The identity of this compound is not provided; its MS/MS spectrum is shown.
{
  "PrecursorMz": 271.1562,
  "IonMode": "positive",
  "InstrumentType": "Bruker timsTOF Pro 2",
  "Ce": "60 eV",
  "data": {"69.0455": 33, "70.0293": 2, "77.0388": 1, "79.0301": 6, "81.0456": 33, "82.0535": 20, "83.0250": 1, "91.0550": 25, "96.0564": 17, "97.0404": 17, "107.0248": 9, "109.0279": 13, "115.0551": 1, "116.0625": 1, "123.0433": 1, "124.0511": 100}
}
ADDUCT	[M+H]+
FORMULA	C15H18N4O
GROUPS	urea, benzene ring, pyrazole
SMILES	CC1CN(C(=O)Nc2cnn(C)c2)C1c1ccccc1
